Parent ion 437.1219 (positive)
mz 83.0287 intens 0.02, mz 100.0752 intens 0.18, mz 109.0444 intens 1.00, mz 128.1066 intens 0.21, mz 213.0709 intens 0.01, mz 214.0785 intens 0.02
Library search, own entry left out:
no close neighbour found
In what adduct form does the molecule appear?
[M+H]+
Formula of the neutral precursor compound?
C21H26BrFN2O2
Label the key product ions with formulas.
128.1066 C7H14NO+; 109.0444 C7H6F+; 100.0752 C5H10NO+
Equivalents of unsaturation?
9
Moieties:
secondary amine, tertiary amine, benzene ring, morpholine, aryl fluoride, aryl bromide
Molecular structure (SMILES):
Fc1ccccc1COc1ccc(Br)cc1CNCCCN1CCOCC1
Instrument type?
Orbitrap ID-X
Collision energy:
NCE 60%
